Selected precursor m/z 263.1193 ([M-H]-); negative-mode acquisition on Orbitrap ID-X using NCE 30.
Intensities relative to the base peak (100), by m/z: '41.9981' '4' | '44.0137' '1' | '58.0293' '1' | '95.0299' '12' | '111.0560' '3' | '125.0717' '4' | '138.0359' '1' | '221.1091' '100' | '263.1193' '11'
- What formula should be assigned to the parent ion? C14H16FN2O2-
- Observed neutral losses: C2H2O (ketene) to 221.1091
- Any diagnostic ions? 41.9981 = cyanate
- Candidate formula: C14H17FN2O2
- What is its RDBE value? 7
- Write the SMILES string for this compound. CC(=O)N1CCC(NC(=O)c2ccc(F)cc2)CC1
